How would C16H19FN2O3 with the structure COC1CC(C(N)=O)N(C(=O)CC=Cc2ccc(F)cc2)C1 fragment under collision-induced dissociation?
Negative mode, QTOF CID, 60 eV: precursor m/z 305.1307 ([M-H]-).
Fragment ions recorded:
**Low abundance** 135.0613 / 184.0596 / 123.0243
**Less abundant** 111.0554
**Abundant** 161.0416 / 141.0348 / 133.0451 / 113.0389
CCS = 178.2
